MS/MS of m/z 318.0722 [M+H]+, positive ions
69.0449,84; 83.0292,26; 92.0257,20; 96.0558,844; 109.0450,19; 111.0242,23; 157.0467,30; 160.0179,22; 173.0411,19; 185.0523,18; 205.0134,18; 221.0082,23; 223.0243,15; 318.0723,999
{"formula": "C12H13F2N3O3S", "precursor_ion": "C12H14F2N3O3S+", "rdbe": "7", "smiles": "Cn1nccc1NS(=O)(=O)c1ccc(OCC(F)F)cc1", "instrument": "Bruker timsTOF Pro 2", "collision_energy": "20/40/60 eV combined", "ccs": "172.3"}
